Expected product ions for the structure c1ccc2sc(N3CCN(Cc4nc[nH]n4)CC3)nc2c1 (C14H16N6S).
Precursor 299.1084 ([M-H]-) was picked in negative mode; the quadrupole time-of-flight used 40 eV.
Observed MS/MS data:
strong (>30%): 218.076 149.018
medium (5-30%): 148.010 81.034 175.034
weak (<5%): 134.006
Collision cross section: 176.8
